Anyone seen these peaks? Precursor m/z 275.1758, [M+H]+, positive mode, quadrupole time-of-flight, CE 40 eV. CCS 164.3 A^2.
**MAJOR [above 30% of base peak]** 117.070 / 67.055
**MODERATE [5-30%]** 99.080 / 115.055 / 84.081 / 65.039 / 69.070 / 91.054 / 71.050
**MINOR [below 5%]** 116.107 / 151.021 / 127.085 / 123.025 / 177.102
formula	C16H22N2O2
smiles	COCC(NC(=O)NC1Cc2ccccc2C1)C1CC1
name	3-(1-cyclopropyl-2-methoxyethyl)-1-(2,3-dihydro-1H-inden-2-yl)urea
